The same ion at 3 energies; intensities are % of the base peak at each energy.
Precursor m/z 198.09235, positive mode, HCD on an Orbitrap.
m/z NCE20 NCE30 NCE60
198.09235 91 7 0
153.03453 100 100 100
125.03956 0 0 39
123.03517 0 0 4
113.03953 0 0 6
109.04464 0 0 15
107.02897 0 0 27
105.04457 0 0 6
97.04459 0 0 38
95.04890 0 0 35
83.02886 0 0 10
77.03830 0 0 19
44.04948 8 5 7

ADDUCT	[M+H]+
FRAGMENTS	153.03453 C8H6FO2+, 125.03956 C7H6FO+, 109.04464 C7H6F+, 107.02897 C7H4F+, 97.04459 C6H6F+, 95.04890 C6H7O+, 77.03830 C6H5+
FORMULA	C10H12FNO2
SMILES	CN(C)Cc1cc(C(=O)O)ccc1F
